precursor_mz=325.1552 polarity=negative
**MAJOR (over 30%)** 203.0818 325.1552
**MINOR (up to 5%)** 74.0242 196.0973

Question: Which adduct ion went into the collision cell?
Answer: [M-H]-
Question: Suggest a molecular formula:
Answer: C19H22N2O3
Question: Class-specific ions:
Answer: 74.0242 = glycinate
Question: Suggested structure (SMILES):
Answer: c1ccc2c(CC(NC(=O)CC3=CCCCC3)C(=O)O)c[nH]c2c1
Question: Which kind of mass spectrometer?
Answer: Orbitrap ID-X
Question: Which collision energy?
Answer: NCE 20%
